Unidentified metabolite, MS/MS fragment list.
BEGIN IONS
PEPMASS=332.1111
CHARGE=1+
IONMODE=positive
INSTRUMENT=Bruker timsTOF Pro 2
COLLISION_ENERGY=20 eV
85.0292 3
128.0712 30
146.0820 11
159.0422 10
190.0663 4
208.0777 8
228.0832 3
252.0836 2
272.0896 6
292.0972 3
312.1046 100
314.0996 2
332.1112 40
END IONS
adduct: [M+H]+
neutral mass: 331.1031
precursor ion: C15H17F3NO4+
fragments: 312.1046 C15H16F2NO4+; 272.0896 C13H13F3NO2+; 159.0422 C8H6F3+; 146.0820 C6H12NO3+; 128.0712 C6H10NO2+
neutral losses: FH (hydrogen fluoride) to 312.1046; C2H4O2 (acetic acid) to 272.0896
formula: C15H16F3NO4
rdbe: 7
groups: carboxylic acid, amide, benzene ring, morpholine, trifluoromethyl
smiles: O=C(O)CC1CN(C(=O)Cc2ccccc2C(F)(F)F)CCO1
